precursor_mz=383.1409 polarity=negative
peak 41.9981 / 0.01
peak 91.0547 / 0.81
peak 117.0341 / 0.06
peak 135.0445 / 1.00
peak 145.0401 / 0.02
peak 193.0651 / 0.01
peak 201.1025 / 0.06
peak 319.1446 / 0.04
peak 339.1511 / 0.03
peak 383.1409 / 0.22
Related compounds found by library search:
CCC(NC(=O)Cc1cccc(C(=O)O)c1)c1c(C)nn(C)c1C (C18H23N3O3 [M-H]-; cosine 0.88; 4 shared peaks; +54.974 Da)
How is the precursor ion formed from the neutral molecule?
[M-H]-
Formula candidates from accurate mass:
C9H21F5N8OS (+0.7 ppm), C21H21FN2O4 (-0.9 ppm), C13H23ClF2N6O3 (-1.7 ppm), C14H27ClFN4O3P (-3.0 ppm), C20H24F3O2P (+4.1 ppm); 59 CHNOPSFCl formulas within 5 ppm
Which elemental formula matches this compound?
C21H21FN2O4
Structural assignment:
O=C(Cc1cccc(C(=O)O)c1)NC1CCN(C(=O)c2ccccc2F)CC1
MS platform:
Orbitrap ID-X
CE:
30% (normalized)
